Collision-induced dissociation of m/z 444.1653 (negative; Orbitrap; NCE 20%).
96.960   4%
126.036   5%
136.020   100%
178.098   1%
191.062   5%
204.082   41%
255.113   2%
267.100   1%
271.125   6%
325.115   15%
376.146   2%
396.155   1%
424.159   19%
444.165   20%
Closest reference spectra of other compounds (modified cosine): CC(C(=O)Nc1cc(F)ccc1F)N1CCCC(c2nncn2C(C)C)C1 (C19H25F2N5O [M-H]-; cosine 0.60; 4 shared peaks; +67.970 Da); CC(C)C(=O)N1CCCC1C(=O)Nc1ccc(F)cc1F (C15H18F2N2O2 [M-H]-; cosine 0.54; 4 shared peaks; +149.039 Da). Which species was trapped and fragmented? [M-H]-. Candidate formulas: C22H22F3N5O2 (0.0 ppm), C27H25ClFN3 (+1.1 ppm), C19H26ClF6N3 (+1.4 ppm), C14H30Cl2FN9S (+4.4 ppm), C22H34Cl2NO2P (+4.8 ppm); 87 CHNOPSFCl formulas within 5 ppm. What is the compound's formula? C22H22F3N5O2. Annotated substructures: amide, benzene ring, aryl fluoride. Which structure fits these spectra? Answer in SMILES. CCc1c(C(=O)N(CC)CC(=O)Nc2c(F)cccc2F)nnn1Cc1ccc(F)cc1.
